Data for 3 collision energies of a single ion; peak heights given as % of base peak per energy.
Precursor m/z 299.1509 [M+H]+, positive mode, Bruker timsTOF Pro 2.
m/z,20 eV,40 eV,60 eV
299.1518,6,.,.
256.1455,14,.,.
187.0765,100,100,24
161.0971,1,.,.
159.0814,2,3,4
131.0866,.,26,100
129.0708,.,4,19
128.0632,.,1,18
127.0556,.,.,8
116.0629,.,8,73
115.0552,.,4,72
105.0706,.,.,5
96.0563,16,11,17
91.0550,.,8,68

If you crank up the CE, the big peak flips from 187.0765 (C12H11O2+) to 131.0866 (C10H11+).
FRAGMENTS: 187.0765 C12H11O2+; 131.0866 C10H11+; 129.0708 C10H9+; 128.0632 C10H8+; 116.0629 C9H8+; 115.0552 C9H7+; 96.0563 C4H6N3+
FORMULA: C16H18N4O2
SMILES: c1(C(=O)NCc2cnn(C)n2)oc2c(C)ccc(C)c2c1C
